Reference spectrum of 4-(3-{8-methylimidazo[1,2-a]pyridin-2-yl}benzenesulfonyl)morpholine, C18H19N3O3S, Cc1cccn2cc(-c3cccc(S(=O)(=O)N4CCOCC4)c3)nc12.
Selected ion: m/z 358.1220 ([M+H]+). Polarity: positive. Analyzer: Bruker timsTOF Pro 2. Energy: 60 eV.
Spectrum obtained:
- MAJOR (over 30%): 207.0926 [C14H11N2+] / 208.1000
- MODERATE (5 to 30%): 92.0497 / 206.0843
- MINOR (up to 5%): 180.0813 / 181.0793 / 182.0842 / 192.0689 / 193.0770 [C13H9N2+] / 205.0771 [C14H9N2+]
